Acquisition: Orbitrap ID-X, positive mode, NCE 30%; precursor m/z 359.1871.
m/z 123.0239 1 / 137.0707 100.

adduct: [M+H]+
neutral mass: 358.1805
formula: C19H23FN4O2
smiles: CCc1c(C(=O)N2CCCN(C(=O)c3ccc(F)cc3)CC2)cnn1C
